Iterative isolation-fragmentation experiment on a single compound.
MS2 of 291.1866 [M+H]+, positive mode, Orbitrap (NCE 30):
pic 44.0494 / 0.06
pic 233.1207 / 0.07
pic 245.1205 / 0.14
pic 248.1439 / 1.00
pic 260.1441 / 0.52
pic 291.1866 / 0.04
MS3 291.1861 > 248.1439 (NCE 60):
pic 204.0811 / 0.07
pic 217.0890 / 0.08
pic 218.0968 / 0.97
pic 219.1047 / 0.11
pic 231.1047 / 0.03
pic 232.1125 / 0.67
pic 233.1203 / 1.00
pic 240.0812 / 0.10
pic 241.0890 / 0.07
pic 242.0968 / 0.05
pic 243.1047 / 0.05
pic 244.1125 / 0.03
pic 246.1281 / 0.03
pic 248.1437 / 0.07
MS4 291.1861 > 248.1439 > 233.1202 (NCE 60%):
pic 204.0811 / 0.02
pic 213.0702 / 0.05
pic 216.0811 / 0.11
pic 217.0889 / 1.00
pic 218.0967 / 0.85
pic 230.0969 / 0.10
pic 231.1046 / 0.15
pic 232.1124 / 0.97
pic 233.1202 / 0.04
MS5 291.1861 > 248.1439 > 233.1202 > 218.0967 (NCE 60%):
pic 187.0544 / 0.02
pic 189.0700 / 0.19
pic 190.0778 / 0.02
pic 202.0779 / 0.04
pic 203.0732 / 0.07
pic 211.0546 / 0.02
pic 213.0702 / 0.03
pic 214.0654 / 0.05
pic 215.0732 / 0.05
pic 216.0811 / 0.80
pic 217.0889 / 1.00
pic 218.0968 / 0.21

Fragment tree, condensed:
C20H23N2+ -(C2H5N)-> C18H18N+ -(CH3)-> C17H15N+ -(CH3)-> C16H12N+
Q: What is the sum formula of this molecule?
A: C20H22N2
Q: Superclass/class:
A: Organoheterocyclic compounds / Benzocycloheptapyridines
Q: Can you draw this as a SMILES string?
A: CN1CCC(=C2c3ccccc3CCc3cccnc32)CC1
Q: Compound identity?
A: Azatadine
